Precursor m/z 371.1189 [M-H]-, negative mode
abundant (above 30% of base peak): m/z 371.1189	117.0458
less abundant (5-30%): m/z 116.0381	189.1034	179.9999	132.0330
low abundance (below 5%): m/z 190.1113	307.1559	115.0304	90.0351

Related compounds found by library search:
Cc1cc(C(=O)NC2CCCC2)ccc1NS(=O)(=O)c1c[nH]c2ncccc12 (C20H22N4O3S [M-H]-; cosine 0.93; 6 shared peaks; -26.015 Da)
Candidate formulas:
C18H20N4O3S (+1.5 ppm), C16H25N2O4PS (-2.9 ppm), C18H20F4N2S (-5.8 ppm), C12H25ClN4O5S (+7.4 ppm); 111 CHNOPSFCl formulas within 10 ppm
Composition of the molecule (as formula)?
C18H20N4O3S
Assign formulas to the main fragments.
190.1113 C11H14N2O-, 189.1034 C11H13N2O-, 179.9999 C7H4N2O2S-, 132.0330 C7H4N2O-, 117.0458 C7H5N2-, 116.0381 C7H4N2-
Name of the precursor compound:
N-tert-butyl-4-{1H-pyrrolo[2,3-b]pyridine-3-sulfonamido}benzamide
Enter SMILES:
CC(C)(C)NC(=O)c1ccc(NS(=O)(=O)c2c[nH]c3ncccc23)cc1
Instrument:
Bruker timsTOF Pro 2
Energy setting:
stepped 20/40/60 eV
Collision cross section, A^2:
179.9
